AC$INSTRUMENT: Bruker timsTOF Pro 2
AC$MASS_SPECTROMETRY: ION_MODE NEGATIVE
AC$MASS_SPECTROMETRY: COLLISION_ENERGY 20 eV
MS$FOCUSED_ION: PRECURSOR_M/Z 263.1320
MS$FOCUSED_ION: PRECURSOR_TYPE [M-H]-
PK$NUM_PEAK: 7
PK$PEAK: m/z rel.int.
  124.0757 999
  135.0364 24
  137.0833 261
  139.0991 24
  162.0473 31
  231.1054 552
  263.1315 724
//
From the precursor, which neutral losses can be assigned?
CH4O (methanol) to 231.1054
Chemical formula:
C13H17FN4O
Q: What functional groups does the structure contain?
methoxy; benzene ring; aryl fluoride
Putative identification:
N-[(5-fluoro-2-methoxyphenyl)methyl]-5-(propan-2-yl)-4H-1,2,4-triazol-3-amine
Annotated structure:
O(C)c1ccc(F)cc1CNc1nnc(C(C)C)[nH]1
